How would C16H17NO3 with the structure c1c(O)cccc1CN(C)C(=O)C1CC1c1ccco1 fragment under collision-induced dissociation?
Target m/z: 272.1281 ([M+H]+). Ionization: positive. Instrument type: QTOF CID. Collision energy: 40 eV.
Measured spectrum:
- (77.040, 24) C6H5+
- (79.055, 11) C6H7+
- (107.050, 100) C7H7O+
- (135.045, 2) C8H7O2+
CCS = 164.1
